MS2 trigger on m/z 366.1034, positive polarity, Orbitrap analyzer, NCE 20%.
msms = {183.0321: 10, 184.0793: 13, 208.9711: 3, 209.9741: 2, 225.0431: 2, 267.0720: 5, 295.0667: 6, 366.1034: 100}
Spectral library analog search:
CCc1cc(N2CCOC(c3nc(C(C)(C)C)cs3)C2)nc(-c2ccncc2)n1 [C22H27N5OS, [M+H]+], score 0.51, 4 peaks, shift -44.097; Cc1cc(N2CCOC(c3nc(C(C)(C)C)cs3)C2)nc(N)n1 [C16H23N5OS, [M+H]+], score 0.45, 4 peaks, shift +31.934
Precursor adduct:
[M+H]+
Exact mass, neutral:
365.0965
Predicted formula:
C17H20ClN3O2S
Give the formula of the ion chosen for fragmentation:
C17H21ClN3O2S+
Assigned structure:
CC(C)(C)c1csc(C2CN(C(=O)c3ccncc3Cl)CCO2)n1
